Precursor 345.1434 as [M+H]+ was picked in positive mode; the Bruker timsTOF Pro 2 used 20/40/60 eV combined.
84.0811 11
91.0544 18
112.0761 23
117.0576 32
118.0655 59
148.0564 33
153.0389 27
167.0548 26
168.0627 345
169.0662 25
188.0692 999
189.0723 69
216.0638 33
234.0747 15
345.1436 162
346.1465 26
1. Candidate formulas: C16H19F3N2O3 (+3.9 ppm), C19H18F2N2O2 (+7.2 ppm), C13H21ClF4N4 (-8.6 ppm), C16H22ClF5 (+9.0 ppm), C9H25N6O4PS (-10.0 ppm); 71 CHNOPSFCl formulas within 10 ppm
2. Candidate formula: C16H19F3N2O3
3. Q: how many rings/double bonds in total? 7
4. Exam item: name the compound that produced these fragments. 1-{2-methyl-2-[6-(trifluoromethyl)pyridin-2-yl]propanoyl}piperidine-3-carboxylic acid
5. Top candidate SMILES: FC(F)(F)c1cccc(C(C)(C)C(=O)N2CCCC(C(=O)O)C2)n1
